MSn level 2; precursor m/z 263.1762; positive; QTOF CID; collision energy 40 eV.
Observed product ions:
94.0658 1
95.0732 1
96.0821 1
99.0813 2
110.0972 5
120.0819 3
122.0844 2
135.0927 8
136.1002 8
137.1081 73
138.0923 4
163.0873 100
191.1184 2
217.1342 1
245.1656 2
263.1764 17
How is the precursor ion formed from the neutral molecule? [M+H]+
neutral_monoisotopic_mass: 262.1681
Formula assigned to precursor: C15H23N2O2+
Which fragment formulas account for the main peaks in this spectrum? 163.0873 C9H11N2O+, 137.1081 C8H13N2+, 136.1002 C8H12N2+, 135.0927 C8H11N2+, 110.0972 C7H12N+
What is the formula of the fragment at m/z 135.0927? C8H11N2+
Which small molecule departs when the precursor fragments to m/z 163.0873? C6H12O
Elemental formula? C15H22N2O2
Total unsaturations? 6
Notes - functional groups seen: amide; pyridine
2D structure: Cc1cc(C)c(NC(=O)C2CCCOC2C)c(C)n1
Known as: (2S,3S)-2-methyl-N-(2,4,6-trimethylpyridin-3-yl)oxane-3-carboxamide
